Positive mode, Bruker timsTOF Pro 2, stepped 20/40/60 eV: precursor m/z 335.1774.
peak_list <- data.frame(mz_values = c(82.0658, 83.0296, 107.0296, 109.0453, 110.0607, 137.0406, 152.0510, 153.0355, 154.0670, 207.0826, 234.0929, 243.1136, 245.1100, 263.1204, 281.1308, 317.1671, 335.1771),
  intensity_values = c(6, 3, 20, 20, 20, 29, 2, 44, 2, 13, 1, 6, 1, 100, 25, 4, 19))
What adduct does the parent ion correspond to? [M+H]+. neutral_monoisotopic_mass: 334.1693. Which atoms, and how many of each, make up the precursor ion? C18H24FN2O3+. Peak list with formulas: 281.1308 C14H18FN2O3+; 263.1204 C14H16FN2O2+; 153.0355 C8H6FO2+; 137.0406 C8H6FO+; 109.0453 C7H6F+. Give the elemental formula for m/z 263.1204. C14H16FN2O2+. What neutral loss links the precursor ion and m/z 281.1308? C4H6. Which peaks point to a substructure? 109.0453 = fluorobenzyl. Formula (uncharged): C18H23FN2O3. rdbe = 8. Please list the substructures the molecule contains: amide; lactam; benzene ring; aryl fluoride. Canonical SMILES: O=C1CCC(CCNC(=O)c2ccc(F)c(COCC3CC3)c2)N1.
